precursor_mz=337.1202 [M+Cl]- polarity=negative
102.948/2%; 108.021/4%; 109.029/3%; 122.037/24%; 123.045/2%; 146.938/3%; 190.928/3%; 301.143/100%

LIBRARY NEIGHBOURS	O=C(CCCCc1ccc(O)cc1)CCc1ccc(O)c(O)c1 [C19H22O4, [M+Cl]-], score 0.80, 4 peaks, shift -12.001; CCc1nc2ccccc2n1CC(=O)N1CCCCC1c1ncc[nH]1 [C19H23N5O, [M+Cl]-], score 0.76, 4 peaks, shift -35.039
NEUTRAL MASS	302.1518
FORMULA	C18H22O4
NEUTRAL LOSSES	ClH (hydrogen chloride) to 301.143
CLASS	Dibenzylbutane lignans
NP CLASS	Shikimates and Phenylpropanoids > Lignans
NAME	Masoprocol
SMILES	CC(Cc1ccc(O)c(O)c1)C(C)Cc1ccc(O)c(O)c1
MAIN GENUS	Larrea
INSTRUMENT	Orbitrap ID-X
COLLISION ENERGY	NCE 15/20/60 merged
